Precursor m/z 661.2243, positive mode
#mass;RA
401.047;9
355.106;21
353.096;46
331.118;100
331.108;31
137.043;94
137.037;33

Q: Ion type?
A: [2M+H]+
Q: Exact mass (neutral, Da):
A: 330.1072
Q: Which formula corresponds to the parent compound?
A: C14H22N2O3S2
Q: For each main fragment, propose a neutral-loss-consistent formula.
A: 137.043 C8H9S+; 137.037 C3H9N2O2S+
Q: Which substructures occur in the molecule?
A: amide; sulfonamide; thiophene
Q: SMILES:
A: CNS(=O)(=O)CC(=O)N(Cc1cc2c(s1)CCC2)C(C)C
Q: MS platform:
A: Bruker timsTOF Pro 2
Q: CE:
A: 20/40/60 eV combined
Q: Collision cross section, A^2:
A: 243.2
